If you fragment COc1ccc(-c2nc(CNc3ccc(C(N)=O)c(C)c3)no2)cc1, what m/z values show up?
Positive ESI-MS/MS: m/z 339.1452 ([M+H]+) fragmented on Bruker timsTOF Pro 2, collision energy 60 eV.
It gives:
77.040 (0.36)
91.055 (1.00)
117.058 (0.40)
118.066 (0.35)
120.082 (0.68)
135.045 (0.37)
146.061 (0.45)
163.088 (0.48)
CCS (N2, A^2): 192.2
